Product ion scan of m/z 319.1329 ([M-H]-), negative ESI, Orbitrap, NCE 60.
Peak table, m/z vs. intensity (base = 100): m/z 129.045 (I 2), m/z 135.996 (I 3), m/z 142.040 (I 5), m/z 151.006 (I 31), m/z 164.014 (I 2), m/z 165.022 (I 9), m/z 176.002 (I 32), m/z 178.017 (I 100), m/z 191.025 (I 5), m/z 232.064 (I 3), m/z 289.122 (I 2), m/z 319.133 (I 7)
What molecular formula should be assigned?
C16H21ClN4O
Notes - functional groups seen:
tertiary amine, aniline nitrogen, benzene ring, morpholine, pyrimidine, aryl chloride
Top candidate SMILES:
Clc1ccc2c(NCCCCN3CCOCC3)ncnc2c1
